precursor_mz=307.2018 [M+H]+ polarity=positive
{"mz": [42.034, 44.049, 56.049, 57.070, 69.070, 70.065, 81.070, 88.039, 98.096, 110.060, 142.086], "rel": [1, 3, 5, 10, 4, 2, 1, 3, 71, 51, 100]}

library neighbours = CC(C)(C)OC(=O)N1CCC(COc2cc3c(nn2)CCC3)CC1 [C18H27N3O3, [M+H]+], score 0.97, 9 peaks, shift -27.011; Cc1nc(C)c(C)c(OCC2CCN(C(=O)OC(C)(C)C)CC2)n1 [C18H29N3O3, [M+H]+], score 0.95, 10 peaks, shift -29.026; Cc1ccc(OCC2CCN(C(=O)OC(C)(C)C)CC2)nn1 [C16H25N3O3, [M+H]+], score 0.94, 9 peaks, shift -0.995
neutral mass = 306.1943
formula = C17H26N2O3
fragments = 142.086 C7H12NO2+; 110.060 C6H8NO+; 98.096 C6H12N+; 88.039 C3H6NO2+; 69.070 C5H9+; 57.070 C4H9+; 56.049 C3H6N+; 44.049 C2H6N+
smiles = Cc1cnccc1OCC1CCN(C(=O)OC(C)(C)C)CC1
name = tert-butyl 4-{[(3-methylpyridin-4-yl)oxy]methyl}piperidine-1-carboxylate
instrument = Orbitrap ID-X
collision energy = NCE 60%
